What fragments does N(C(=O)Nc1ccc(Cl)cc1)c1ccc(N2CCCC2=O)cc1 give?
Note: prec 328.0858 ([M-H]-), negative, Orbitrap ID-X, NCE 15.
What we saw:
126.011 100
175.087 28
201.066 9
328.085 9 C17H15ClN3O2-
